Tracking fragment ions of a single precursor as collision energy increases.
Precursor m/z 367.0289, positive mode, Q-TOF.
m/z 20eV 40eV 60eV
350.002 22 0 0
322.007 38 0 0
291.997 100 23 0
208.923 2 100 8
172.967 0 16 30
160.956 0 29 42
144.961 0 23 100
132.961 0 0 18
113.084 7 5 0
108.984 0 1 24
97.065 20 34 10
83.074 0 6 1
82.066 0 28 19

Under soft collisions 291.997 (C11H12Cl2NO2S+) leads; under hard collisions 144.961 (C6H3Cl2+) leads.
Q: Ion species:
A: [M+H]+
Q: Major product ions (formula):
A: 350.002 C13H14Cl2NO4S+, 322.007 C12H14Cl2NO3S+, 291.997 C11H12Cl2NO2S+, 208.923 C6H3Cl2O2S+, 144.961 C6H3Cl2+, 108.984 C6H2Cl+, 97.065 C6H9O+, 82.066 C5H8N+
Q: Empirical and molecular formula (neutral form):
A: C13H16Cl2N2O4S
Q: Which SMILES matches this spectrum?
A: NC(=O)C1(CNS(=O)(=O)c2ccc(Cl)cc2Cl)CCOCC1
Q: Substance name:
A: 4-[(2,4-dichlorobenzenesulfonamido)methyl]oxane-4-carboxamide
